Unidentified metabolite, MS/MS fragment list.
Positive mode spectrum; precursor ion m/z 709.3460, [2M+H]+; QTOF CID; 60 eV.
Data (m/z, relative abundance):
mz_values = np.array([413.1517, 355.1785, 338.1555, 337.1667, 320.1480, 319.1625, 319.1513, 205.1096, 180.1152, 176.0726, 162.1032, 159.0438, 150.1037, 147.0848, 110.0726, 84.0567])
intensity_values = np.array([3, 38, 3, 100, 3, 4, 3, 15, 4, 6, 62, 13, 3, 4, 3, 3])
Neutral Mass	354.1692
Precursor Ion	C38H45N8O6+
Fragments	337.1667 C19H21N4O2+; 205.1096 C10H13N4O+; 176.0726 C10H10NO2+; 162.1032 C9H12N3+; 159.0438 C10H7O2+; 110.0726 C5H8N3+; 84.0567 C3H6N3+
Formula	C19H22N4O3
Rdbe	11
Groups	amide, alcohol, benzene ring, furan
Smiles	Cc1cccc2cc(C(=O)NCC3CC(c4nncn4C)CC3O)oc12
